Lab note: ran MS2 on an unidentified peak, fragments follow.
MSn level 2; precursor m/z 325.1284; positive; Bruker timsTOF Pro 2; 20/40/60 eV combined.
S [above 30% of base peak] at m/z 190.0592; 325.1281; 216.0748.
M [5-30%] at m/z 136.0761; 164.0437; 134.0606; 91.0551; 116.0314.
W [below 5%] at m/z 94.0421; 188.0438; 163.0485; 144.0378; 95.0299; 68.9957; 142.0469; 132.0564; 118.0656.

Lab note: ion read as [M+H]+, so M = 325.1284 - 1.0073 = 324.1211 Da.
Mass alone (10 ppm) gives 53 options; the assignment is C15H15F3N4O, error +4.1 ppm, RDBE 9.
Identify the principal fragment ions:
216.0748 C9H9F3N3+, loss of C6H7NO
190.0592 C7H7F3N3+, loss of C8H9NO
164.0437 C5H5F3N3+, loss of C10H11NO
136.0761 C8H10NO+, loss of C7H6F3N3
134.0606 C8H8NO+, loss of C7H8F3N3
Cleavage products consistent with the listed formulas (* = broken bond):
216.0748 *CCN(CC*)c1ccc(C(F)(F)F)nn1
164.0437 *N(*)c1ccc(C(F)(F)F)nn1
Solution: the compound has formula C15H15F3N4O and SMILES Oc1cccc(N2CCN(c3ccc(C(F)(F)F)nn3)CC2)c1.
